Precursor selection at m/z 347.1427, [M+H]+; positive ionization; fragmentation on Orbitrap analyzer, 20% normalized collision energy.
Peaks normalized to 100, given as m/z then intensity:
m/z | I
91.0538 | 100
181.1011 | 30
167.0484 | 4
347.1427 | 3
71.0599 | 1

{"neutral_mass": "346.1351", "formula": "C18H22N2O3S", "fragments": "167.0484 C4H11N2O3S+; 91.0538 C7H7+", "diagnostic_ions": "91.0538 = benzyl/tropylium", "smiles": "CN(Cc1ccccc1)C(=O)CN(Cc1ccccc1)S(C)(=O)=O", "name": "N-benzyl-2-[benzyl(methylsulfonyl)amino]-N-methylacetamide"}
